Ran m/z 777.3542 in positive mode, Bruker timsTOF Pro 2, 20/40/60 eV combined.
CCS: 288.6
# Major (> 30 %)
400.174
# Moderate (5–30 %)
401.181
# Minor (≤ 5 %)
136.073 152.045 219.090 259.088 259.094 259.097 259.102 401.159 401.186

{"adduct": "[2M+Na]+", "neutral_mass": "377.1838", "formula": "C20H27NO6", "smiles": "COc1cc(C(=O)N(CC(=O)O)C2CCOCC2)ccc1OC1CCCC1"}
